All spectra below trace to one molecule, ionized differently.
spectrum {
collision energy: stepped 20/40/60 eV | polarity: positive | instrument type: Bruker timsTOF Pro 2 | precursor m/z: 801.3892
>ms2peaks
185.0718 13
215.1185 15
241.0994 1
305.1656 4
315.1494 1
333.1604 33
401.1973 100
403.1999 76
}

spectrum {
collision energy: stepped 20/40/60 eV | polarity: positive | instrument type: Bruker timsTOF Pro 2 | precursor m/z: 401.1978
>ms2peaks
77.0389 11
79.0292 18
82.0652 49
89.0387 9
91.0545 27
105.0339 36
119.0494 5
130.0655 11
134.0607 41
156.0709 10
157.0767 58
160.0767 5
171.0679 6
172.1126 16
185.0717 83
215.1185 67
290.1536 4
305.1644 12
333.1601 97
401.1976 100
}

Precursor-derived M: 400.1910 from 801.3892 as [2M+H]+; 400.1905 from 401.1978 as [M+H]+.
FORMULA	C24H24N4O2
FRAGMENTS	from the [M+H]+ precursor, 333.1601 C21H21N2O2+, 215.1185 C13H15N2O+, 185.0717 C11H9N2O+, 157.0767 C10H9N2+, 82.0652 C5H8N+
SMILES	Cc1cccc2nc(C3CCN(C(=O)c4ccc(Cn5cccn5)cc4)CC3)oc12
